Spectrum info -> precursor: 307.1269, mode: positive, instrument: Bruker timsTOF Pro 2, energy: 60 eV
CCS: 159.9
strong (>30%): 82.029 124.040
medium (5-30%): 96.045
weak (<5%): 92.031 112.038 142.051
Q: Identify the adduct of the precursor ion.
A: [M+H]+
Q: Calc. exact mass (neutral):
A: 306.1191
Q: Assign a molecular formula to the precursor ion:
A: C13H18F3N2O3+
Q: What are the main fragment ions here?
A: 96.045 C5H6NO+, 82.029 C4H4NO+
Q: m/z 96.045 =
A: C5H6NO+
Q: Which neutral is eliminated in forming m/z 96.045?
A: C8H12F3NO2
Q: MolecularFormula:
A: C13H17F3N2O3
Q: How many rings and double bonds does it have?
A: 5
Q: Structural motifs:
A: amide; alcohol; piperidine; trifluoromethyl
Q: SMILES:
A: Cc1nc(C(=O)N2CCCCC2C(O)C(F)(F)F)c(C)o1
Q: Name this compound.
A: 1-[1-(2,5-dimethyl-1,3-oxazole-4-carbonyl)piperidin-2-yl]-2,2,2-trifluoroethan-1-ol
